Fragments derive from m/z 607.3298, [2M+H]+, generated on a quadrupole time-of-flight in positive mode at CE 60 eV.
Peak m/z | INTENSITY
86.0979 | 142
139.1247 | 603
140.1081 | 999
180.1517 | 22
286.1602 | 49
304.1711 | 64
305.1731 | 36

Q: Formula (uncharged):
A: C13H25N3O3S
Q: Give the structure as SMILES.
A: O=C1CCCCCN1CCNS(=O)(=O)N1CCCCC1
